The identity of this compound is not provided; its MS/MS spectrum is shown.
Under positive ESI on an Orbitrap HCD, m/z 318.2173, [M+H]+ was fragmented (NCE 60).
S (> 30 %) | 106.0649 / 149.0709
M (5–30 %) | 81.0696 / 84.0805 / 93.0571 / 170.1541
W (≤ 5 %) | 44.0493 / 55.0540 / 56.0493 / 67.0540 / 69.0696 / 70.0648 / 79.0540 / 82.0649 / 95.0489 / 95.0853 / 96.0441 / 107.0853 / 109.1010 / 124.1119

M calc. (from [M+H]+): 318.2173 - 1.0073 = 317.2100 Da
How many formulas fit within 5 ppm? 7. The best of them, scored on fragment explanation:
C18H27N3O2 -1.0 ppm, 100%
C13H28ClN7 +1.7 ppm, 49%
C11H27N9S -3.1 ppm, 66%
C11H24FN9O +3.9 ppm, 78%
C18H27N3O2 accounts for the largest share of fragment intensity and is selected (-1.0 ppm, RDBE 7).
Here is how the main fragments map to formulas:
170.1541 C10H20NO+, loss of C8H8N2O
149.0709 C8H9N2O+, loss of C10H19NO
106.0649 C7H8N+, loss of C11H20N2O2
93.0571 C6H7N+, loss of C12H21N2O2
84.0805 C5H10N+, loss of C13H18N2O2; tetrahydropyridinium (piperidine type)
81.0696 C6H9+, loss of C12H19N3O2
56.0493 C3H6N+, loss of C15H22N2O2
Explained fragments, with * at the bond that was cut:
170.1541 *N1CCC(C2CCOCC2)CC1
149.0709 *C(=O)NCCc1cccnc1
106.0649 *CCc1cccnc1
93.0571 *Cc1cccnc1
Output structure O=C(NCCc1cccnc1)N1CCC(C2CCOCC2)CC1, formula C18H27N3O2.
